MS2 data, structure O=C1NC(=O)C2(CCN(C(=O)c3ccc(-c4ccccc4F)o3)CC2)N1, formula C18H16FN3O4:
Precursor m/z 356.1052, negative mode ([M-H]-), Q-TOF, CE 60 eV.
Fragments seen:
strong (>30%): 96.0430 96.0460 161.0387
weak (<5%): 145.0118 293.0175
Ion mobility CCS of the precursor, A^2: 203.7
